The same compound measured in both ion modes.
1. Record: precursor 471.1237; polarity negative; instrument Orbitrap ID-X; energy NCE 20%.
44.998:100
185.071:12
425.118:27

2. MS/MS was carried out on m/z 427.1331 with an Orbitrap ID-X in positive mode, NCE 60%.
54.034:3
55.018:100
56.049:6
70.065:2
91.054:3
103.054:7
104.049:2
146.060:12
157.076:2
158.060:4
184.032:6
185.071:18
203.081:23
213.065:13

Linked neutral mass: 426.1255 from 471.1237 as [M+HCOO]-; 426.1258 from 427.1331 as [M+H]+
FORMULA: C22H20ClFN4O2
FRAGMENTS: from the [M+HCOO]- precursor, 425.118 C22H19ClFN4O2-
SMILES: Fc1ccc(N2CCN(C(=O)Cn3cnc(-c4ccccc4)cc3=O)CC2)cc1Cl
